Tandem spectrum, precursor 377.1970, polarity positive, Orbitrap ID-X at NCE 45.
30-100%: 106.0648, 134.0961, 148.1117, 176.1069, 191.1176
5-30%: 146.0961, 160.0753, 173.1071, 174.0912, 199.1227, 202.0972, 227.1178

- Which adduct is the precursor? [M+H]+
- What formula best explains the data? C22H24N4O2
- Please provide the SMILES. CN(C)c1cccc(CCc2nc(C3CC(=O)N(c4ccccc4)C3)no2)c1
